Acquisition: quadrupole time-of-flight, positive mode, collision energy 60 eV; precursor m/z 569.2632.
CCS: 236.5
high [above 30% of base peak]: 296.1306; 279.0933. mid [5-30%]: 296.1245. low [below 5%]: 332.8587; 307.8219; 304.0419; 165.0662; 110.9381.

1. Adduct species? [2M+Na]+
2. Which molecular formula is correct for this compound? C16H19NO3
3. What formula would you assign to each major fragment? 296.1245 C16H19NNaO3+
